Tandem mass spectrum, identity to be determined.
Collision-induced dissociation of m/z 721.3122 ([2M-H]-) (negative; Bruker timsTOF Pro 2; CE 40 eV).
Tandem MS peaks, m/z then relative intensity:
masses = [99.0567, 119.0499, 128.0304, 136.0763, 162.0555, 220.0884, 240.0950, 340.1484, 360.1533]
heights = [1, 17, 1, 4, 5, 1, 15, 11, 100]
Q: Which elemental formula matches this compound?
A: C19H21F2N3O2
Q: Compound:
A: 3-[1-(2,6-difluorophenyl)pyrrolidin-3-yl]-1-[2-(3-hydroxyphenyl)ethyl]urea
Q: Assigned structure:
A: c1cc(O)cc(CCNC(=O)NC2CCN(c3c(F)cccc3F)C2)c1
